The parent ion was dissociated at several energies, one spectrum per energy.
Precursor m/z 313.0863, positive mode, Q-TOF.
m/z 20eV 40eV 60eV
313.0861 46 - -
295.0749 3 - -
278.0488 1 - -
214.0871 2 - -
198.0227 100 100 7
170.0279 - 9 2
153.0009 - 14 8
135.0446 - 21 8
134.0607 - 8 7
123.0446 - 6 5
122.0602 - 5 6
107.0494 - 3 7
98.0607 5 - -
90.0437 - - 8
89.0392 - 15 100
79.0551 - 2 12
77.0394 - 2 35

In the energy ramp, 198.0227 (C8H8NO3S+) starts as the base peak and 89.0392 (C7H5+) ends as it.
Precursor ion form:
[M+H]+
Assigned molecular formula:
C13H16N2O5S
Candidate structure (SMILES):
OC(=O)C1CCN(C(=O)c2ccc(S(N)(=O)=O)c(C)c2)C1
